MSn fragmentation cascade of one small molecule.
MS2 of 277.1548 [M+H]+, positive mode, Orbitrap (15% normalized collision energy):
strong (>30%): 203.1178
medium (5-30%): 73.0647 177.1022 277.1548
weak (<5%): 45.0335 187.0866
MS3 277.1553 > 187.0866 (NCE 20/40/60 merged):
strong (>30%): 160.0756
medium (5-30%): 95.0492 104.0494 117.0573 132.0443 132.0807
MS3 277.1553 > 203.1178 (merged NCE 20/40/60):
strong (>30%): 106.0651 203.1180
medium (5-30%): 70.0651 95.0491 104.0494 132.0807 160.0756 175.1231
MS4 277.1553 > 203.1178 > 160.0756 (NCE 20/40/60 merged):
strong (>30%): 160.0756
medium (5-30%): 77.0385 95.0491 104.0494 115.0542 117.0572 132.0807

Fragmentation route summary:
C15H21N2O3+ -(C4H10O2)-> C11H11N2O+
C15H21N2O3+ -(C3H6O2)-> C12H15N2O+ -(C2H5N)-> C10H10NO+
1. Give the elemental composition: C15H20N2O3
2. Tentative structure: CCOC(C)C(=O)NC1CCN(c2ccccc2)C1=O
